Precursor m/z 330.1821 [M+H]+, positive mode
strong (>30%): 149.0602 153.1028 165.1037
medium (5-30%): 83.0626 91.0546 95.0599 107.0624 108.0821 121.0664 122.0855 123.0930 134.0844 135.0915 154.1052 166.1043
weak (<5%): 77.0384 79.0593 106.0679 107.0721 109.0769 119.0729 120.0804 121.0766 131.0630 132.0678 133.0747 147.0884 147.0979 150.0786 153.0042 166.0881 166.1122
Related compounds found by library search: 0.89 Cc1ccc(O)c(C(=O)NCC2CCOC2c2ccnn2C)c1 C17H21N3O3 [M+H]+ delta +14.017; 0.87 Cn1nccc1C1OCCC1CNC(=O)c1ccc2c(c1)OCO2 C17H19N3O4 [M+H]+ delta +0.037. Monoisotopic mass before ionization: 329.1739. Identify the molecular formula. C18H23N3O3. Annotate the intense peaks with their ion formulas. 165.1037 C9H13N2O+; 153.1028 C8H13N2O+; 149.0602 C9H9O2+. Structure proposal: COc1ccc(C(=O)NCC2CCOC2c2cnn(C)c2)c(C)c1. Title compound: rac-4-methoxy-2-methyl-N-{[(2R,3S)-2-(1-methyl-1H-pyrazol-4-yl)oxolan-3-yl]methyl}benzamide. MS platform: Bruker timsTOF Pro 2. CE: 20/40/60 eV combined. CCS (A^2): 186.4.
